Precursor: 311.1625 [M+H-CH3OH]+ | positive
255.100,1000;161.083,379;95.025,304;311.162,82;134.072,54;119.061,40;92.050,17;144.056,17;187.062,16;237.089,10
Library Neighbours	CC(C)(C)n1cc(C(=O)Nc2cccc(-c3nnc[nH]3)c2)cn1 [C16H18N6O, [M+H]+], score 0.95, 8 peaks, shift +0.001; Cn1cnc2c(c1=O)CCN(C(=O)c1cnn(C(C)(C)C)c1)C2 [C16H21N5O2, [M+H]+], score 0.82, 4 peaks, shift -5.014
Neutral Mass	342.1804
Candidate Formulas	C14H23FN6O3 (-0.4 ppm), C17H22N6O2 (+3.0 ppm), C21H26O4 (-4.9 ppm), C17H24F6 (+9.4 ppm); 45 CHNOPSFCl formulas within 10 ppm
Formula	C17H22N6O2
Precursor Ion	C16H19N6O+
Fragments	255.100 C12H11N6O+; 161.083 C8H9N4+; 134.072 C7H8N3+; 119.061 C7H7N2+; 95.025 C4H3N2O+
Name	2-[(3R,4R)-3-cyclopropyl-4-[3-(methoxymethyl)-1H-1,2,4-triazol-5-yl]pyrrolidine-1-carbonyl]-3-methylpyrazine
Smiles	COCc1n[nH]c(C2CN(C(=O)c3nccnc3C)CC2C2CC2)n1
Instrument	Bruker timsTOF Pro 2
Collision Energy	20/40/60 eV combined
Ccs	187.9
